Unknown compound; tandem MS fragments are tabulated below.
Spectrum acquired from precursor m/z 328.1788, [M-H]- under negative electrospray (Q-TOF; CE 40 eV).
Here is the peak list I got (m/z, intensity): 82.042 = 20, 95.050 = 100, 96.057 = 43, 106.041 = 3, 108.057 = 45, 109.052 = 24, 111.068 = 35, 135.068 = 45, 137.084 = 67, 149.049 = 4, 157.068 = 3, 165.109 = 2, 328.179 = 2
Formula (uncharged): C17H23N5O2. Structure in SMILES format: COc1cc(CCNC(=O)C2Cn3c(C)nnc3CN2)ccc1C. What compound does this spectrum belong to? N-[2-(3-methoxy-4-methylphenyl)ethyl]-3-methyl-5H,6H,7H,8H-[1,2,4]triazolo[4,3-a]pyrazine-6-carboxamide.
